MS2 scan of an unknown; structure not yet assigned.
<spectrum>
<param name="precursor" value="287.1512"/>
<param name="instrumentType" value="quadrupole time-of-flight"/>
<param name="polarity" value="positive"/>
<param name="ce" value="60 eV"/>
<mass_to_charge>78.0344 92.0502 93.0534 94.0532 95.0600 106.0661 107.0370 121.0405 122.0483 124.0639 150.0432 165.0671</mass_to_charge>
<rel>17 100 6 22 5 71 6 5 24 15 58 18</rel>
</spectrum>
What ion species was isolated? [M+H]+. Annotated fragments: 150.0432 C7H6N2O2+, 122.0483 C6H6N2O+, 106.0661 C7H8N+, 94.0532 C5H6N2+, 92.0502 C6H6N+. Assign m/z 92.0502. C6H6N+. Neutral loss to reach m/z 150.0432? C8H13N2. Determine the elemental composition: C15H18N4O2. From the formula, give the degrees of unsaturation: 9. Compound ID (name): 3-(3-methoxy-6-methylpyridin-2-yl)-1-[1-(pyridin-2-yl)ethyl]urea. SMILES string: COc1ccc(C)nc1NC(=O)NC(C)c1ccccn1.
